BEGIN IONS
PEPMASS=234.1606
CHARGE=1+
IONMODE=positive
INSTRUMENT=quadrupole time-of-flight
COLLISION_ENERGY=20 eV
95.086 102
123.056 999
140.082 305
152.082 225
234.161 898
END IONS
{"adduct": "[M+H-H2O]+", "formula": "C13H21N3O2", "smiles": "C1(O)CCCCC1CNC(=O)c1cc(C)n(C)n1"}
